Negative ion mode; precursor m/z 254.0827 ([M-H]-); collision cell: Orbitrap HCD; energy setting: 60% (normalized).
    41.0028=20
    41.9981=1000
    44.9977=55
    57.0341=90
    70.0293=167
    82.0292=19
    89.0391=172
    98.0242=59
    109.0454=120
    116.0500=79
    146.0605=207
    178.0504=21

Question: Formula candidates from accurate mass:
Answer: C8H19ClN3O2P (-1.4 ppm), C15H13NO3 (+1.7 ppm), C13H15F2NS (+2.5 ppm), C12H14FNO4 (-2.8 ppm), C7H17N3O5S (+4.3 ppm); 10 CHNOPSFCl formulas within 5 ppm
Question: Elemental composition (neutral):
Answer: C12H14FNO4
Question: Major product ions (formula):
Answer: 146.0605 C9H8NO-; 116.0500 C8H6N-; 109.0454 C7H6F-; 98.0242 C4H4NO2-; 89.0391 C7H5-; 70.0293 C3H4NO-; 57.0341 C3H5O-; 41.9981 CNO-
Question: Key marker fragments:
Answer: 41.9981 = cyanate
Question: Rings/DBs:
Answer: 6
Question: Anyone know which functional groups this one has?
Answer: carboxylic acid, amide, alcohol, benzene ring, aryl fluoride
Question: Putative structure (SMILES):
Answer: Cc1ccc(F)c(C(=O)NCC(C)(O)C(=O)O)c1
